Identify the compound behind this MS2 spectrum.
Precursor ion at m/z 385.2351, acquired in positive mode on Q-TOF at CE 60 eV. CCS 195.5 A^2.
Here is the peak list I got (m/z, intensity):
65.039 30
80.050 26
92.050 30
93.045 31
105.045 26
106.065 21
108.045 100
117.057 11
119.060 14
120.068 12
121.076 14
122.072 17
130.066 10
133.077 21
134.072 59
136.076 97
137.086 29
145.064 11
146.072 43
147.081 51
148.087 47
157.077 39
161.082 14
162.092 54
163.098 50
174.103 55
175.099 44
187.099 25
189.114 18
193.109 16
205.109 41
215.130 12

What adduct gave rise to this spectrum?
[M+H]+
Neutral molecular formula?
C20H28N6O2
Connectivity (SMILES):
CCOc1cncc(CNC2CCN(c3nc(C(=O)NC)nc(C)c3C)C2)c1
